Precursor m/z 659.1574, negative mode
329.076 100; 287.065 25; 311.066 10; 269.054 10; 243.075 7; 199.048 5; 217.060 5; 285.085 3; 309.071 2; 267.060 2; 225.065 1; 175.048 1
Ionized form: [2M-H]-. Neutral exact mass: 330.0827. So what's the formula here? C14H13F3N2O4. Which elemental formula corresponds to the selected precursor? C28H25F6N4O8-. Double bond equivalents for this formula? 8. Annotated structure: CC(=O)Nc1ccc(C(F)(F)F)cc1NC(=O)C1CC1C(=O)O. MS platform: Bruker timsTOF Pro 2. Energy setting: 40 eV. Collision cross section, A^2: 240.0.
